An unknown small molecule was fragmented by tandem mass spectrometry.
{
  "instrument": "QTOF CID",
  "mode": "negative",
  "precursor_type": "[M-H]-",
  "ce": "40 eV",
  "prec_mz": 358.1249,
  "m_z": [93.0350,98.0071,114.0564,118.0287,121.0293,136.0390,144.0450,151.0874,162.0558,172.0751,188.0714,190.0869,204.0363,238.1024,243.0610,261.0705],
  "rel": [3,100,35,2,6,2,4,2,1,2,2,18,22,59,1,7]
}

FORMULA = C18H21N3O3S
NAME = 1-(2-hydroxybenzoyl)-N-[1-(4-methyl-1,3-thiazol-2-yl)ethyl]pyrrolidine-2-carboxamide
SMILES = C(=O)(c1ccccc1O)N1CCCC1C(=O)NC(C)c1nc(C)cs1
